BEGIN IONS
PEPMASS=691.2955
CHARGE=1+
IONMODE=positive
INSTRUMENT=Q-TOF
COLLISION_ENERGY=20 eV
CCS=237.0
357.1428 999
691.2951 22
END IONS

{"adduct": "[2M+Na]+", "formula": "C17H22N2O5", "precursor_ion": "C34H44N4NaO10+", "fragments": "357.1428 C17H22N2NaO5+"}
